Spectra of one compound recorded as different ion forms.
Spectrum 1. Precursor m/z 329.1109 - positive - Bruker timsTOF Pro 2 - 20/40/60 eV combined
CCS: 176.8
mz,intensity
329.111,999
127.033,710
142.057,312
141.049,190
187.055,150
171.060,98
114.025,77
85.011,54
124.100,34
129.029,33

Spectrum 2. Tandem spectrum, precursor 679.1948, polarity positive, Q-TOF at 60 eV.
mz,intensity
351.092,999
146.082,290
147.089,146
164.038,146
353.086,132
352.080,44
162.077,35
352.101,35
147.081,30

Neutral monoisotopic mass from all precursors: 328.1036 from 329.1109 as [M+H]+, 328.1028 from 679.1948 as [2M+Na]+.
1. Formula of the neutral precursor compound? C13H20N4O2S2
2. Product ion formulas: from the [2M+Na]+ precursor, 351.092 C13H20N4NaO2S2+; 147.089 C7H12N2Na+
3. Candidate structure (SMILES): c1c(S(=O)(=O)Nc2nc(C(C)C)cs2)ncn1CC(C)C
